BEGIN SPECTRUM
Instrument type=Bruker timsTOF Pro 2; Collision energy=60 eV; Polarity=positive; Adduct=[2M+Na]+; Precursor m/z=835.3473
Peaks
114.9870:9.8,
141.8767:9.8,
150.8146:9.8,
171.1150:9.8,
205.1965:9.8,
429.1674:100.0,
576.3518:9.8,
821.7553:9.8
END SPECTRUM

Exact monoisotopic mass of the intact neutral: 406.1772
Composition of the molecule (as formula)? C20H27ClN4O3
Propose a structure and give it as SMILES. Cn1c(CNC(=O)N2CCC(OCC3CCOC3)CC2)nc2cccc(Cl)c21
